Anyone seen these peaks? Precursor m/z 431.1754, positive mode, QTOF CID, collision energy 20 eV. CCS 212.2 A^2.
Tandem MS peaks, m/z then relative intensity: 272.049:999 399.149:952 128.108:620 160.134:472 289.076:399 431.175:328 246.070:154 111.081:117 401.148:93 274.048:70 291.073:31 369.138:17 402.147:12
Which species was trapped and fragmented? [M+H]+. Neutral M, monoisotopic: 430.1675. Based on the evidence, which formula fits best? C21H26N4O4S. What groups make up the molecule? lactam, methoxy, urea, benzene ring, thiazole. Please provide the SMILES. COC1(C(C)NC(=O)Nc2nc(-c3ccc4c(c3)CCC(=O)N4)cs2)CCOCC1.
